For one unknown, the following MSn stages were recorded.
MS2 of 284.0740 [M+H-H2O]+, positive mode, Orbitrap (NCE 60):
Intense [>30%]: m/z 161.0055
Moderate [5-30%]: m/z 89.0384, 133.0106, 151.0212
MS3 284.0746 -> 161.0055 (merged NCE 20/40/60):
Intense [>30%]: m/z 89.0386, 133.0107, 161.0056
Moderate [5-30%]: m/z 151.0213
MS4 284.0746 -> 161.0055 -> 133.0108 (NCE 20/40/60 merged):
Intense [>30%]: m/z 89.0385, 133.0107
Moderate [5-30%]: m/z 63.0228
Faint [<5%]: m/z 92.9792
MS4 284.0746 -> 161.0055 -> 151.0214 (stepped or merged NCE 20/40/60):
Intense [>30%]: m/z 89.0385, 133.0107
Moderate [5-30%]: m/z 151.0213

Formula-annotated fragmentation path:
C16H14NO2S+ -(C7H9NO)-> C9H5OS+ -(CO)-> C8H5S+
Q: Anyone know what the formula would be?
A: C16H15NO3S
Q: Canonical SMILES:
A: C(C)(O)(CNC(=O)c1cc2ccccc2s1)c1ccco1
